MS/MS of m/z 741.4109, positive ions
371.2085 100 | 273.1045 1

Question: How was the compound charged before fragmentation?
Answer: [2M+H]+
Question: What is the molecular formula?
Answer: C20H26N4O3
Question: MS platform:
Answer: Bruker timsTOF Pro 2
Question: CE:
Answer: 20 eV
Question: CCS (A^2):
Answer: 268.9
